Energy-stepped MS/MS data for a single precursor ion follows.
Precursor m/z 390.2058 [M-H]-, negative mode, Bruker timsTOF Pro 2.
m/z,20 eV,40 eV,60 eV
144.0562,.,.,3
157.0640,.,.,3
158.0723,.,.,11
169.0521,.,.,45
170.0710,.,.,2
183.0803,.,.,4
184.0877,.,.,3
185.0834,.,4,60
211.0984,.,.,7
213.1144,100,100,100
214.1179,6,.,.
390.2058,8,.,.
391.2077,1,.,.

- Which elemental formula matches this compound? C21H25N7O
- SMILES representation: CC(C)(C)c1ncc(NC(=O)N2CCCC2c2nc(-c3ccccc3)n[nH]2)cn1
